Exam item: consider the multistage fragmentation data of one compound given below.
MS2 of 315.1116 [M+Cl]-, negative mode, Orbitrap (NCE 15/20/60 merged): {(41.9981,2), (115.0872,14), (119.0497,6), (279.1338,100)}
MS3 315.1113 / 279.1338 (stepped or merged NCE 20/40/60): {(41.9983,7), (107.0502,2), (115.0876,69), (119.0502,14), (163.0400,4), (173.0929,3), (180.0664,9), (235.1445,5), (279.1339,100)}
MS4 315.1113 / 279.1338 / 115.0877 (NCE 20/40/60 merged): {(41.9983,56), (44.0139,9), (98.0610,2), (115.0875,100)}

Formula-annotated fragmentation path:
C14H20ClN2O4-, minus ClH gives C14H19N2O4-, minus C9H8O3 gives C5H11N2O-
1. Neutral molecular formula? C14H20N2O4
2. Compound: Val-Tyr
3. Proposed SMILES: CC(C)C(N)C(=O)NC(Cc1ccc(O)cc1)C(=O)O
